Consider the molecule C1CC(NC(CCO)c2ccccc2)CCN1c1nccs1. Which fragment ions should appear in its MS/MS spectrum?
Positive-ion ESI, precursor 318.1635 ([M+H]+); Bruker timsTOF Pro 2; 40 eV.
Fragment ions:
77.0391, 4 (C6H5+);
79.0549, 4 (C6H7+);
91.0547, 100 (C7H7+);
103.0546, 6 (C8H7+);
105.0703, 95 (C8H9+);
113.0174, 34 (C4H5N2S+);
117.0703, 23 (C9H9+);
139.0328, 6 (C6H7N2S+);
167.0643, 42 (C8H11N2S+);
184.0908, 9 (C8H14N3S+)
